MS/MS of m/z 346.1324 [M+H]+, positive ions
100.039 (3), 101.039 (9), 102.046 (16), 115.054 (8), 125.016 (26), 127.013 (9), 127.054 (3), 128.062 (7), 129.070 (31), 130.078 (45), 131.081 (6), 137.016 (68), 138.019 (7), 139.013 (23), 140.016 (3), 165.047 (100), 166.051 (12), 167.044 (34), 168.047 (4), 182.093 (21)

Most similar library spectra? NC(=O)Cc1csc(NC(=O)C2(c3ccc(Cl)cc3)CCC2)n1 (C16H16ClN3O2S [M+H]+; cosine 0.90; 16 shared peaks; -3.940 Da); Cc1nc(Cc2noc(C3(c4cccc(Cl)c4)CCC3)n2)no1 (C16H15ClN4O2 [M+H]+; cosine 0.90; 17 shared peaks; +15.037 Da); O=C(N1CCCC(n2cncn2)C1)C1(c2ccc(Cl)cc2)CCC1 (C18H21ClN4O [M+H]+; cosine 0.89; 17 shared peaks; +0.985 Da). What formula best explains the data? C18H20ClN3O2. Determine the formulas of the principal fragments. 165.047 C10H10Cl+, 137.016 C8H6Cl+, 130.078 C10H10+. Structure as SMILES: O=C(CCc1nc(C2CC2)no1)NC1(c2ccc(Cl)cc2)CCC1. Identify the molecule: N-[1-(4-chlorophenyl)cyclobutyl]-3-(3-cyclopropyl-1,2,4-oxadiazol-5-yl)propanamide. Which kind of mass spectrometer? Bruker timsTOF Pro 2. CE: 20/40/60 eV combined. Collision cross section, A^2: 183.5.
